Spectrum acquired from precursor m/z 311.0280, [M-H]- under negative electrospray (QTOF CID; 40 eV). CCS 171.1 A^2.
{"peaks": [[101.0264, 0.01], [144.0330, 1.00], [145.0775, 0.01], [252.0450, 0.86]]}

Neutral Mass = 312.0351
Candidate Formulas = C11H12N4O3S2 (+0.6 ppm), C9H13ClN2O8 (-2.5 ppm), C10H9ClN6O4 (-6.7 ppm), C14H6ClFN6 (+8.4 ppm), C9H11F3N4OS2 (+8.5 ppm); 92 CHNOPSFCl formulas within 10 ppm
Formula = C11H12N4O3S2
Groups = amide, sulfonamide, benzene ring
Smiles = CCNS(=O)(=O)c1ccc(C(=O)Nc2nncs2)cc1
